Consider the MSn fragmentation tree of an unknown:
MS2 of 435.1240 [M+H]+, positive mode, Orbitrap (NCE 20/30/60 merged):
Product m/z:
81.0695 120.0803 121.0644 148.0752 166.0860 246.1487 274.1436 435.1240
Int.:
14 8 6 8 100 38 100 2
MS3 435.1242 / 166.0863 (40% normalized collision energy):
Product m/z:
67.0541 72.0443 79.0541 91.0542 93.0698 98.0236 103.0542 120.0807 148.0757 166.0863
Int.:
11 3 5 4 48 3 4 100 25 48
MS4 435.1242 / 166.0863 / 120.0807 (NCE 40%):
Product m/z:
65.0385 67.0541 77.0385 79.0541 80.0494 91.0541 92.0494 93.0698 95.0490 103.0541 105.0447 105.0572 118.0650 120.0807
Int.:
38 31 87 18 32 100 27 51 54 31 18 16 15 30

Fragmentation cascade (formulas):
C22H25Cl2N2O3+, minus C13H13Cl2NO gives C9H12NO2+, minus CH2O2 gives C8H10N+
{"formula": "C22H24Cl2N2O3", "smiles": "O=C(Nc1ccc(Cl)c(Cl)c1)C1CCC(N2C(=O)C3C4CCC(C4)C3C2=O)CC1"}
